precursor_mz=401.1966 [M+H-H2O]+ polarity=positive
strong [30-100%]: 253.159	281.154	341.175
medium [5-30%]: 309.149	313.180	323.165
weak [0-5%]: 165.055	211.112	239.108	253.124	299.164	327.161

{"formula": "C23H30O7", "fragments": "341.175 C21H25O4+; 323.165 C21H23O3+; 309.149 C20H21O3+; 281.154 C19H21O2+; 253.159 C18H21O+", "rdbe": "9", "smiles": "COC(=O)C1(C)CCC(=O)C2(C)c3c(O)cc(C(C)C)cc3C(O)C(OC(C)=O)C12", "instrument": "Orbitrap ID-X", "collision_energy": "NCE 20%"}
